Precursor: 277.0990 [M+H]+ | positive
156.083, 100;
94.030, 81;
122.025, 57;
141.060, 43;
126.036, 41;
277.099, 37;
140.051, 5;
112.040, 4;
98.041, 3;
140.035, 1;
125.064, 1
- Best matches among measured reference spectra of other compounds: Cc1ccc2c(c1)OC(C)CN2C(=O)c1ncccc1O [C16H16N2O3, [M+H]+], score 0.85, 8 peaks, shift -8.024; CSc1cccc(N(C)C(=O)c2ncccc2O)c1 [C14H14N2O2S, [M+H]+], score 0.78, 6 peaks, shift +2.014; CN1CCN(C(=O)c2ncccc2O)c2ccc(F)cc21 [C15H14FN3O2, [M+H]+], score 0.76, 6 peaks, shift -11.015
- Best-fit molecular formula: C14H13FN2O3
- Assign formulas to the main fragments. 156.083 C8H11FNO+; 141.060 C7H8FNO+; 140.051 C7H7FNO+
- Which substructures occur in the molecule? amide, methoxy, benzene ring, pyridine, aryl fluoride
- Deduced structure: COc1ccc(N(C)C(=O)c2ncccc2O)cc1F
- Known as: N-(3-fluoro-4-methoxyphenyl)-3-hydroxy-N-methylpyridine-2-carboxamide
- Which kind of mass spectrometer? Bruker timsTOF Pro 2
- Energy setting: stepped 20/40/60 eV
- CCS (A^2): 156.6
